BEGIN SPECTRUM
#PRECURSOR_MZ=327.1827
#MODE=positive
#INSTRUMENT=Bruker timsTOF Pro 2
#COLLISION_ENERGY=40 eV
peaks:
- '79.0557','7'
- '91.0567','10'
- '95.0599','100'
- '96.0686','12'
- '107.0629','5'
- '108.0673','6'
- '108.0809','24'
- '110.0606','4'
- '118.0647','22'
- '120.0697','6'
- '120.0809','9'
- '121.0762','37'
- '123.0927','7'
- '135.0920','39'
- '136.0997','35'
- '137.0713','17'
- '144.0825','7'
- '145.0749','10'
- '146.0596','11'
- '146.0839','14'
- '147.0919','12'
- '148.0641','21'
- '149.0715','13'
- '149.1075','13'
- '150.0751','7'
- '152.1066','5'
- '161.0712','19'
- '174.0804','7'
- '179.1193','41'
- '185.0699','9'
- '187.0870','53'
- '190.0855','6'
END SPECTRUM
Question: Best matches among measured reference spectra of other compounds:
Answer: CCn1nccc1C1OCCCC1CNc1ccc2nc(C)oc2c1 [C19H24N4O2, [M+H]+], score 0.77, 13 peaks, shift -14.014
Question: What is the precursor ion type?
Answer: [M+H]+
Question: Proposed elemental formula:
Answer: C18H22N4O2
Question: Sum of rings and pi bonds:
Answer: 10
Question: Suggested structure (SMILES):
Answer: Cc1nc2ccc(NCC3CCCOC3c3ccnn3C)cc2o1
